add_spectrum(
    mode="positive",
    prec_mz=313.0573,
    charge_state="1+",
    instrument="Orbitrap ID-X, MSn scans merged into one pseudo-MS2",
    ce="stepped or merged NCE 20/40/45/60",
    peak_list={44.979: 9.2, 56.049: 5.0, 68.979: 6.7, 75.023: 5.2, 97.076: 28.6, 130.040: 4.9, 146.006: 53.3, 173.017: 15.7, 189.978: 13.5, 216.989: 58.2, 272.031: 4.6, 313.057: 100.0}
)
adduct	[M+H]+
formula	C15H12N4S2
smiles	Cc1cc(C)n(-c2ncnc3scc(-c4cccs4)c23)n1
